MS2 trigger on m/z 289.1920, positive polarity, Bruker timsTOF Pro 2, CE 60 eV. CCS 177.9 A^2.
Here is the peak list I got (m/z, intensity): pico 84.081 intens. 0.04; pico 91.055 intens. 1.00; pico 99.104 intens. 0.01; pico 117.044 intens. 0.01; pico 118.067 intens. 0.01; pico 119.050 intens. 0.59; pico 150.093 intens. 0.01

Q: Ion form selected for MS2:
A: [M+H-H2O]+
Q: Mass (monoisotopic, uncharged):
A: 306.1943
Q: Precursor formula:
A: C17H25N2O2+
Q: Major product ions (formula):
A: 119.050 C8H7O+; 91.055 C7H7+; 84.081 C5H10N+
Q: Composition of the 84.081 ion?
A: C5H10N+
Q: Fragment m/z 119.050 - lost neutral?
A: C9H18N2O
Q: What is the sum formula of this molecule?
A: C17H26N2O3
Q: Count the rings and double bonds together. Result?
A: 6
Q: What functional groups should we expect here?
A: amide; alcohol; benzene ring
Q: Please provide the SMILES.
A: Cc1ccccc1C(=O)NCC(=O)N(C)C(CO)C(C)(C)C
Q: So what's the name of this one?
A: N-(1-hydroxy-3,3-dimethylbutan-2-yl)-N-methyl-2-[(2-methylphenyl)formamido]acetamide
